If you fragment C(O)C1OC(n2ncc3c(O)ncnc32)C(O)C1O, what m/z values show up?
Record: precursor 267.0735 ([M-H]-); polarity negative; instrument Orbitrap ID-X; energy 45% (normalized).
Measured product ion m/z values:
FAINT: 92.0247, 123.0192 | MODERATE: 147.0304, 149.0461, 177.0409, 267.0724 | INTENSE: 135.0305
